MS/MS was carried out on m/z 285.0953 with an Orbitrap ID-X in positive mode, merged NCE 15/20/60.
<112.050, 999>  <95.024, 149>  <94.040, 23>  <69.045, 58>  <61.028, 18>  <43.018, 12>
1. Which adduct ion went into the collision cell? [M+H]+
2. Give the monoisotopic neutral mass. 284.0869
3. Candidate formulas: C14H17FO3S (-0.8 ppm), C9H18ClFN4OS (+2.2 ppm), C9H12N6O5 (+3.9 ppm), C11H18F2O4S (-4.8 ppm); 17 CHNOPSFCl formulas within 5 ppm
4. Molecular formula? C9H12N6O5
5. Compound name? 4'-Azidocytidine
6. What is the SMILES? [N-]=[N+]=NC1(CO)OC(n2ccc(N)nc2=O)C(O)C1O
